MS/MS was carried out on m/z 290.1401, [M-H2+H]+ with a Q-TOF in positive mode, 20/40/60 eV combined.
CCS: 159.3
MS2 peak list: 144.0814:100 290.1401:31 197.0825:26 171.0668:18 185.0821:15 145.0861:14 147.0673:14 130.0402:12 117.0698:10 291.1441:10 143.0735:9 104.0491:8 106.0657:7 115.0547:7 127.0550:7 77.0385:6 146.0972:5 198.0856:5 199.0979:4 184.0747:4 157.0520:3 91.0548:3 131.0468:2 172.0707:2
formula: C17H17N5
smiles: c1ccc(N2CCC(Nc3ccc4nccnc4n3)C2)cc1
